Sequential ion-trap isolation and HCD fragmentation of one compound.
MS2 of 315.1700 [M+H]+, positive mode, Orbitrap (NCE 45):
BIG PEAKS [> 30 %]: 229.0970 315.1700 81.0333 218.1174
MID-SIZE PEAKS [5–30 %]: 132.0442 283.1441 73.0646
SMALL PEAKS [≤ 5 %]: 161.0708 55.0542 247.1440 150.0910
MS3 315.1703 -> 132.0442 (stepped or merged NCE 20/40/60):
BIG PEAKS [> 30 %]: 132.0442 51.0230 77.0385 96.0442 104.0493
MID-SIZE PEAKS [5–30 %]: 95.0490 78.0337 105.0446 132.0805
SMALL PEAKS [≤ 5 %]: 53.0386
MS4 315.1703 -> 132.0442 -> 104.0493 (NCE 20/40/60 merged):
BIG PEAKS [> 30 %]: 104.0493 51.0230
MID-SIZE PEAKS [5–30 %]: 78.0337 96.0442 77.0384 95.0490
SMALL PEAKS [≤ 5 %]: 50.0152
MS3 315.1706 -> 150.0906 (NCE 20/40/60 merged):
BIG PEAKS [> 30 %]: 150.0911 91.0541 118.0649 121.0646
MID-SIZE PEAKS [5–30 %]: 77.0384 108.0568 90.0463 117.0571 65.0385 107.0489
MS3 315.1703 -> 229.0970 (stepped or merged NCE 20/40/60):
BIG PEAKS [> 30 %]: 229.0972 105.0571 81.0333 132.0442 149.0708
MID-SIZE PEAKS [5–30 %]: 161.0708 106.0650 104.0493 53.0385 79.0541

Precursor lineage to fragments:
C18H23N2O3+ -(C10H17NO2)-> C8H6NO+ -(CO)-> C7H6N+
C18H23N2O3+ -(C5H10O)-> C13H13N2O2+
{"formula": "C18H22N2O3", "smiles": "COC1CCN(c2ccc(C(=O)NCc3ccco3)cc2)CC1"}
